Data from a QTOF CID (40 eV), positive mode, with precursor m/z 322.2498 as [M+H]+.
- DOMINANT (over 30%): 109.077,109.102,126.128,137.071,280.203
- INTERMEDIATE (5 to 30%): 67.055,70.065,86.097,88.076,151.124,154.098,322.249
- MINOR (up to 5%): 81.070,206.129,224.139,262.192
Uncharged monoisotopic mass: 321.2416. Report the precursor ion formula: C18H32N3O2+. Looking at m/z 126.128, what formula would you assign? C8H16N+. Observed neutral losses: C3H6 (propene) to 280.203. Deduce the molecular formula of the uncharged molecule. C18H31N3O2. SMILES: Cc1nn(C(C)C)c(C)c1CC(=O)NC1CC(C)(C)OC1(C)C.
